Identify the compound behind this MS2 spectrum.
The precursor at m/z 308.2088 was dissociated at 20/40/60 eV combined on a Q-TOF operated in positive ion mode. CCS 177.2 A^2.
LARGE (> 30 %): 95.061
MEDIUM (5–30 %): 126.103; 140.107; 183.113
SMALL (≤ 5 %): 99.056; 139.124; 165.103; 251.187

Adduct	[M+H]+
Neutral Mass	307.2008
Precursor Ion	C15H26N5O2+
Fragments	183.113 C9H15N2O2+; 140.107 C8H14NO+; 95.061 C5H7N2+
Formula	C15H25N5O2
Rdbe	6
Groups	lactam; urea; pyrazole
Smiles	CN(Cc1cnn(C)c1)C(=O)NCCN1CCCCCC1=O
Name	3-methyl-3-[(1-methyl-1H-pyrazol-4-yl)methyl]-1-[2-(2-oxoazepan-1-yl)ethyl]urea
